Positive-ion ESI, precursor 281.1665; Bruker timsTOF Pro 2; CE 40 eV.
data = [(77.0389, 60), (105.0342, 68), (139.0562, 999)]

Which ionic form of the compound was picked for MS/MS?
[M+H]+
Identify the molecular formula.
C15H21FN2O2
Give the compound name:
1-{[(3-fluoro-4-methoxyphenyl)methyl]amino}cyclohexane-1-carboxamide
Annotation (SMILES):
c1c(CNC2(C(N)=O)CCCCC2)ccc(OC)c1F
